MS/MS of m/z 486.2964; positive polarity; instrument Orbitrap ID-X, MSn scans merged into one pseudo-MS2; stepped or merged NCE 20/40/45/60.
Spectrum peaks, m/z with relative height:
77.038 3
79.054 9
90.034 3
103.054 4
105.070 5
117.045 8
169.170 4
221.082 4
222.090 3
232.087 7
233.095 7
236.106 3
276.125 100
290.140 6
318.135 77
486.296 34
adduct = [M+H]+
candidate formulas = C20H45ClN5O4P (-1.3 ppm), C28H35N7O (-2.4 ppm), C21H48N3O3PS2 (+3.4 ppm); 48 CHNOPSFCl formulas within 5 ppm
formula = C28H35N7O
precursor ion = C28H36N7O+
smiles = Cc1ccc(-c2cc3c4nnc(CCC(=O)N5CCN(C6CCCCC6)CC5)n4ccn3n2)cc1C
